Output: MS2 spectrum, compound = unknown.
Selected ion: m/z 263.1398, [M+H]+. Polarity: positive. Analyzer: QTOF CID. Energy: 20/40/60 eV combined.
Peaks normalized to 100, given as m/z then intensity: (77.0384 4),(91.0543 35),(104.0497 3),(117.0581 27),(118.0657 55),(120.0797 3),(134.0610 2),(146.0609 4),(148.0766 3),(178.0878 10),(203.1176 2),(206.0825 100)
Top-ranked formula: C14H18N2O3
Best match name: methyl 2-{[5-(cyclopropylcarbamoyl)-2-methylphenyl]amino}acetate
Assigned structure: COC(=O)CNc1cc(C(=O)NC2CC2)ccc1C
